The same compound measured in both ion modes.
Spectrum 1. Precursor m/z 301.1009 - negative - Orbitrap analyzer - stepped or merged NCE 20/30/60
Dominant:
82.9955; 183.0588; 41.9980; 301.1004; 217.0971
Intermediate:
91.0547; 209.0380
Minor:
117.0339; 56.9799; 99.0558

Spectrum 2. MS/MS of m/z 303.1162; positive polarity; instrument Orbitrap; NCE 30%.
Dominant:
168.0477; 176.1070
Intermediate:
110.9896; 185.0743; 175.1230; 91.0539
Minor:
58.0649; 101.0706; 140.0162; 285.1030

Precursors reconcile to 302.1082 from 301.1009 as [M-H]-, 302.1089 from 303.1162 as [M+H]+.
formula	C16H18N2O2S
fragments	from the [M-H]- precursor, 217.0971 C12H13N2O2-, 183.0588 C8H11N2OS-, 91.0547 C7H7-, 82.9955 C4H3S-, 41.9980 CNO-
smiles	O=C(Cc1ccccc1)NCCCNC(=O)c1cccs1
